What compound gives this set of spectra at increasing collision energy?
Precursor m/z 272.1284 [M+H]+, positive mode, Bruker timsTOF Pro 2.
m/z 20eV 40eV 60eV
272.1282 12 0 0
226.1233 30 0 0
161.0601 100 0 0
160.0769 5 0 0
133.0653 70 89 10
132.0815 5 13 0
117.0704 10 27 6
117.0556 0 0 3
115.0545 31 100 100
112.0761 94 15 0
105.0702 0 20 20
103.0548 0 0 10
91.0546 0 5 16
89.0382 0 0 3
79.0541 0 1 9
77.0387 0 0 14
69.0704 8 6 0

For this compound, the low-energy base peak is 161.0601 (C10H9O2+) and the high-energy base peak is 115.0545 (C9H7+).
What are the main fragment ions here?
226.1233 C15H16NO+; 161.0601 C10H9O2+; 133.0653 C9H9O+; 132.0815 C9H10N+; 117.0704 C9H9+; 115.0545 C9H7+; 112.0761 C6H10NO+; 105.0702 C8H9+
Which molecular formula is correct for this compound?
C16H17NO3
Give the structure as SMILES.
c12ccccc1C(NC(=O)C1CC=CC1)CC2C(=O)O
